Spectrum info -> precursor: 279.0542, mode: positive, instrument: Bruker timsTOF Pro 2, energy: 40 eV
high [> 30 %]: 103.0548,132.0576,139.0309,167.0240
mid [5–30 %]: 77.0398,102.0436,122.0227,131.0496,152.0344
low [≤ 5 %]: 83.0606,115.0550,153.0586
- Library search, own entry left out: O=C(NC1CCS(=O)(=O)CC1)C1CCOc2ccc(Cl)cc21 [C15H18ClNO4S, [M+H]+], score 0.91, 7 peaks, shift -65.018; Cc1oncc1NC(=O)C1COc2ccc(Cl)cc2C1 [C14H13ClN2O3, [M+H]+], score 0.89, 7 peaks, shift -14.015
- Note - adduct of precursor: [M+H]+
- Which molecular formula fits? C13H11ClN2O3
- Major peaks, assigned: 139.0309 C8H8Cl+; 131.0496 C9H7O+; 103.0548 C8H7+
- What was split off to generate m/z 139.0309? C5H4N2O3
- Peaks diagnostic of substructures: 77.0398 = phenyl
- Groups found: amide; benzene ring; aryl chloride
- SMILES: O=C(Nc1cnoc1)C1COc2ccc(Cl)cc2C1
